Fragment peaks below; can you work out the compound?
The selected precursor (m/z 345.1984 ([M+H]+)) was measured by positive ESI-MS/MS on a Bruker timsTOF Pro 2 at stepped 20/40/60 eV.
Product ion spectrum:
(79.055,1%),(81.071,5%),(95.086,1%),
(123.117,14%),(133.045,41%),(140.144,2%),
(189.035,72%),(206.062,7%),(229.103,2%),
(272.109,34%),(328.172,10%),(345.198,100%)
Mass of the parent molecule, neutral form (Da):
344.1900
Which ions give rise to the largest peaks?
328.172 C20H23FNO2+; 272.109 C16H15FNO2+; 206.062 C11H9FNO2+; 189.035 C11H6FO2+; 133.045 C9H6F+; 123.117 C9H15+; 81.071 C6H9+
Which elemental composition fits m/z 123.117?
C9H15+
Losses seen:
H3N (ammonia) to 328.172
Neutral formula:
C20H25FN2O2
Sum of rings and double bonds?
9
Report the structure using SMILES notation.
CC1(C)CC(NC(=O)c2ccc(-c3ccc(F)cc3)o2)CC(C)(C)N1
